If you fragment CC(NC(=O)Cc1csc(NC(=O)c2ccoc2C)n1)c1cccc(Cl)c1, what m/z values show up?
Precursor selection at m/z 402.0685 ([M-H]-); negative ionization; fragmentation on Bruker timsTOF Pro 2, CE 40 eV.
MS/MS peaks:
m/z = 113.018; intensity = 42
m/z = 141.002; intensity = 13
m/z = 149.036; intensity = 70
m/z = 187.051; intensity = 5
m/z = 221.039; intensity = 100
Collision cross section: 196.3
